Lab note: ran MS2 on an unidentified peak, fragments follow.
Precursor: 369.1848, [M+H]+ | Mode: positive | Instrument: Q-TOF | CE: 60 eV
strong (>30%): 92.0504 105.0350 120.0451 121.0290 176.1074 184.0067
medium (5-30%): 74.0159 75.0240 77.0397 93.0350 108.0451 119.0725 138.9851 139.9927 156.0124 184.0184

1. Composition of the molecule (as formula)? C18H28N2O4S
2. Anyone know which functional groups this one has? amide; sulfonamide; benzene ring
3. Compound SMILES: C1COC(CN(CC)C(=O)c2ccc(S(=O)(=O)NC(C)CC)cc2)C1
4. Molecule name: 4-[(butan-2-yl)sulfamoyl]-N-ethyl-N-[(oxolan-2-yl)methyl]benzamide
